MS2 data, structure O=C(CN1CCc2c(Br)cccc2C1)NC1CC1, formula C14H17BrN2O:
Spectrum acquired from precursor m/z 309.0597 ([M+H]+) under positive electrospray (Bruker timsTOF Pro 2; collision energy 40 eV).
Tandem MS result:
30-100%	224.0074 [C10H11BrN+], 116.0623 [C9H8+]
5-30%	118.0781 [C9H10+], 144.0808 [C10H10N+], 145.0884 [C10H11N+]
0-5%	115.0542 [C9H7+], 130.0652 [C9H8N+]
